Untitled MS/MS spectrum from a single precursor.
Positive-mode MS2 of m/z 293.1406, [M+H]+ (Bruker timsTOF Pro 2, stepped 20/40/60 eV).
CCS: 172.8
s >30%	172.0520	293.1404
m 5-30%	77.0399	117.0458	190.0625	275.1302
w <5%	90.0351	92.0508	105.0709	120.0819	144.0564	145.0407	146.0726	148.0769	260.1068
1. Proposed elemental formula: C17H16N4O
2. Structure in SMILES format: Cc1cccc(NC(=O)c2ncn(-c3ccccc3)n2)c1C
